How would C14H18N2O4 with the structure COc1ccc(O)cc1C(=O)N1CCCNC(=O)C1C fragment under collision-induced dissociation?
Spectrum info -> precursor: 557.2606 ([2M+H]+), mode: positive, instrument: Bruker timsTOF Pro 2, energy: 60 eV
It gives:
95.049   10
124.048   6
151.040   100
208.099   12
